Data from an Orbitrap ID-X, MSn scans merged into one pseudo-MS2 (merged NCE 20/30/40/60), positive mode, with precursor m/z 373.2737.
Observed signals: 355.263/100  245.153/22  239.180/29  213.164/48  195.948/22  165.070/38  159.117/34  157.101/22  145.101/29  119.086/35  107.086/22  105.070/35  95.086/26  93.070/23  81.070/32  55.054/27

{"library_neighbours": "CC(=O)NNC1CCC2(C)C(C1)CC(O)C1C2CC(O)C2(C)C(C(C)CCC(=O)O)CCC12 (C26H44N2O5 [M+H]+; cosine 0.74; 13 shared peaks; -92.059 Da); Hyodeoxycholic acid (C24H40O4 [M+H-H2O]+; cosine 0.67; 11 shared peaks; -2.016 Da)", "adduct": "[M+H-2H2O]+", "neutral_mass": "408.2876", "candidate_formulas": "C24H40O5 (-0.1 ppm), C22H42F2O2S (+0.5 ppm), C18H41N4O4P (+2.5 ppm), C17H38ClFN8 (-4.0 ppm); 15 CHNOPSFCl formulas within 5 ppm", "formula": "C24H40O5", "fragments": "355.263 C24H35O2+; 239.180 C18H23+; 213.164 C16H21+; 159.117 C12H15+; 145.101 C11H13+; 119.086 C9H11+; 105.070 C8H9+; 81.070 C6H9+", "neutral_losses": "H2O (water) to 355.263", "class": "Lipids and lipid-like molecules > Steroids and steroid derivatives > Bile acids, alcohols and derivatives", "np_class": "Terpenoids > Steroids > Cholane steroids", "smiles": "CC(CCC(=O)O)C1CCC2C3C(O)CC4CC(O)CCC4(C)C3CC(O)C12C", "name": "cholic acid", "reported_from": "Homo sapiens, Caenorhabditis elegans"}
